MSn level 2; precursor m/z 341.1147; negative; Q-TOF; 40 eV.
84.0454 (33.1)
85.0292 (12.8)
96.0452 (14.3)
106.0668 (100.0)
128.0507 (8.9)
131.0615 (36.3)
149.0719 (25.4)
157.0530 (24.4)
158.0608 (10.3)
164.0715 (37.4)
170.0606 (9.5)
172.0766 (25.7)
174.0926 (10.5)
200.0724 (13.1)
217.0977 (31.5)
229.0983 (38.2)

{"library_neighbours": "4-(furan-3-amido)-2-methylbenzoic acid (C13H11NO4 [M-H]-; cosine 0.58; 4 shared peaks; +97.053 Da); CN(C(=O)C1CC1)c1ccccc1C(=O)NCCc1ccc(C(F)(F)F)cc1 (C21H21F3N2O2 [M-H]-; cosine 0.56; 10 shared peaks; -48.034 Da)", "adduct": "[M-H]-", "candidate_formulas": "C18H18N2O5 (+1.2 ppm), C15H22ClF3O3 (+3.0 ppm), C15H25ClF2O2S (-3.5 ppm), C13H27ClN2O2S2 (+5.1 ppm), C18H19ClN4O (-8.1 ppm); 77 CHNOPSFCl formulas within 10 ppm", "formula": "C18H18N2O5", "fragments": "229.0983 C13H13N2O2-; 217.0977 C12H13N2O2-; 172.0766 C11H10NO-; 164.0715 C9H10NO2-; 149.0719 C8H9N2O-; 131.0615 C8H7N2-; 106.0668 C7H8N-; 84.0454 C4H6NO-", "smiles": "CN(C(=O)C1CC1)c1ccccc1C(=O)NCc1ccc(C(=O)O)o1"}
